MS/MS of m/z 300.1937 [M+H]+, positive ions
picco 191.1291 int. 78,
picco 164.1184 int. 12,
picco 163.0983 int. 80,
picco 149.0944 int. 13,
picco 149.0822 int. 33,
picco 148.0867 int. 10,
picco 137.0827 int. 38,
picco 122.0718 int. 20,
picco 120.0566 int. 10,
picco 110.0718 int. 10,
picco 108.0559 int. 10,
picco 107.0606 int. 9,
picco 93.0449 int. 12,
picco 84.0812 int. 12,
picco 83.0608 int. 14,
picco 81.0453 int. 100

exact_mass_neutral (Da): 299.1858. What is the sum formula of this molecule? C15H21N7. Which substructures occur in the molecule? pyrrolidine; pyrimidine. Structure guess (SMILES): CNc1cc(N2CCCC2CNc2ncncc2C)ncn1. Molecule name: N-methyl-6-(2-{[(5-methylpyrimidin-4-yl)amino]methyl}pyrrolidin-1-yl)pyrimidin-4-amine. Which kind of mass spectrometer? Bruker timsTOF Pro 2. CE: 60 eV. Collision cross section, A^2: 171.5.
